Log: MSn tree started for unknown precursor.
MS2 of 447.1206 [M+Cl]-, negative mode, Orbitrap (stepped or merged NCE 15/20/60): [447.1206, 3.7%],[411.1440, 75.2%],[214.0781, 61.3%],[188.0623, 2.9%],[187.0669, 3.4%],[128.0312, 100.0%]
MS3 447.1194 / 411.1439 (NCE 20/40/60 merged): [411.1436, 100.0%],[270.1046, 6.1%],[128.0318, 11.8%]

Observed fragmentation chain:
C22H19ClF3N4O-, minus ClH gives C22H18F3N4O-
formula: C22H19F3N4O
smiles: O=C(Nc1cc(F)cc(F)c1)C1CCCN(c2ccnc(-c3ccc(F)cc3)n2)C1
